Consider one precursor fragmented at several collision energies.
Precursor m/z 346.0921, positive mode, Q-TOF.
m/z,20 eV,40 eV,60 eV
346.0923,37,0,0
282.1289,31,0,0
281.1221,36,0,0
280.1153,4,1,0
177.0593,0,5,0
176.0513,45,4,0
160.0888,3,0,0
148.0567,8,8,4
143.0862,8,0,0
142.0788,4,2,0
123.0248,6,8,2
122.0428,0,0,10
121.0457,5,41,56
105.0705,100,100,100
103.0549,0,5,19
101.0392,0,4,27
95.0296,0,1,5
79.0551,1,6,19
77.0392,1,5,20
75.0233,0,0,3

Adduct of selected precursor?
[M+H]+
Assigned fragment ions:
176.0513 C10H7FNO+
Give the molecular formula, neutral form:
C18H16FNO3S
Resolved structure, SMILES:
Cc1cccc(CS(=O)(=O)Cc2coc(-c3ccc(F)cc3)n2)c1
